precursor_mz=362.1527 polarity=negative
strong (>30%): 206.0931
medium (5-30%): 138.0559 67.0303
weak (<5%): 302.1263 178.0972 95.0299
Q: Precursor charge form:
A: [M-H]-
Q: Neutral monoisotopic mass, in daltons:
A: 363.1594
Q: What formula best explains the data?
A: C18H22FN3O4
Q: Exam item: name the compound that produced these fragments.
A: rac-6-fluoro-N-[(1R,2R)-2-hydroxy-4-[(1H-pyrazol-1-yl)methyl]cyclopentyl]-2,3-dimethoxybenzamide
Q: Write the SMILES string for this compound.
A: COc1ccc(F)c(C(=O)NC2CC(Cn3cccn3)CC2O)c1OC
Q: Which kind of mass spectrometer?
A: Bruker timsTOF Pro 2
Q: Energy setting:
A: 20 eV
Q: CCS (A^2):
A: 189.0
